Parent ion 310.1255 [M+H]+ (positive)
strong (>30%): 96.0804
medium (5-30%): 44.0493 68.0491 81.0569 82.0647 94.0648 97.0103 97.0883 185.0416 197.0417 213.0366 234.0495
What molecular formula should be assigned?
C19H19NOS
Class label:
Organoheterocyclic compounds / Cycloheptathiophenes
Detected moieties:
ketone; tertiary amine; benzene ring; thiophene
Inferred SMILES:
c1cccc2c1C(=C1CCN(C)CC1)c1ccsc1C(=O)C2
Name:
ketotifen
Which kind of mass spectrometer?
Orbitrap ID-X
Collision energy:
NCE 60%
